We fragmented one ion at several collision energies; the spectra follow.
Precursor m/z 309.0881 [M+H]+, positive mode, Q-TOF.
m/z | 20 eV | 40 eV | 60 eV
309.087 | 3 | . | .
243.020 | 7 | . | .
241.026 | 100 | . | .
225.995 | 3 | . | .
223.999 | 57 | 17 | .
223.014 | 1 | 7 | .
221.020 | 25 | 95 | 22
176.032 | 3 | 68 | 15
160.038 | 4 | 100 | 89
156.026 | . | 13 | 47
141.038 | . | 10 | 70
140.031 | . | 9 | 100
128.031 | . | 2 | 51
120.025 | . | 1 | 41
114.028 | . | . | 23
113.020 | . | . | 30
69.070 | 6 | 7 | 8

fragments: 241.026 C7H8F3N2O2S+; 223.999 C7H5F3NO2S+; 221.020 C7H7F2N2O2S+; 160.038 C7H5F3N+
formula: C12H15F3N2O2S
smiles: NS(=O)(=O)c1ccc(NC2CCCC2)c(C(F)(F)F)c1
name: 4-(cyclopentylamino)-3-(trifluoromethyl)benzene-1-sulfonamide
